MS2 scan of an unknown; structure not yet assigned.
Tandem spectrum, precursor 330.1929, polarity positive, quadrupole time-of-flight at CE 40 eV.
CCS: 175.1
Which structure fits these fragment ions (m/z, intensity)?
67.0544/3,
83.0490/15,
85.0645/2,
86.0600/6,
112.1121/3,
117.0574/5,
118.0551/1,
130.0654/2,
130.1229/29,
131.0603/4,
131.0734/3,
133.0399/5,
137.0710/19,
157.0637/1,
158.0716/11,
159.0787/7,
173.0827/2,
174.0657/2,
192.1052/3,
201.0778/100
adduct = [M+H]+
formula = C17H23N5O2
smiles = n1ccc(CNC(=O)N(CC)CC2CCOC2)cc1-n1cccn1
name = 3-ethyl-3-[(oxolan-3-yl)methyl]-1-{[2-(1H-pyrazol-1-yl)pyridin-4-yl]methyl}urea
